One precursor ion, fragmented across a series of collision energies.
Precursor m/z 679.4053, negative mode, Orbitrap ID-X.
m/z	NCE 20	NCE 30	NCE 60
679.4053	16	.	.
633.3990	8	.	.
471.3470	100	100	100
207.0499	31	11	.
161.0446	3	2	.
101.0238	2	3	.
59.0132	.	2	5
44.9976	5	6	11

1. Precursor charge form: [M+HCOO]-
2. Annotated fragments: 471.3470 C30H47O4-, 207.0499 C7H11O7-, 44.9976 CHO2-
3. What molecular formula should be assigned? C36H58O9
4. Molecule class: Lipids and lipid-like molecules > Prenol lipids
5. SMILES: C12CCC3(C)C(CC=C4C5CC(C)(C)CCC5(C(=O)OC5OC(CO)C(O)C(O)C5O)CCC43C)C1(C)CCC(O)C2(C)CO
